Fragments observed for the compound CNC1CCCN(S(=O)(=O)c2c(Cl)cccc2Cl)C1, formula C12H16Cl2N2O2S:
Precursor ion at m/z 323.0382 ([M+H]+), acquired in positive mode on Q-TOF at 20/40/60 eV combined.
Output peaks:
strong (>30%): 144.9613 [C6H3Cl2+] 160.9561 208.9232 [C6H3Cl2O2S+] 291.9970 [C11H12Cl2NO2S+] 323.0387 [C12H17Cl2N2O2S+]
medium (5-30%): 108.9847 [C6H2Cl+] 172.9676 237.9498 [C7H6Cl2NO2S+]
CCS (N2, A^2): 164.6
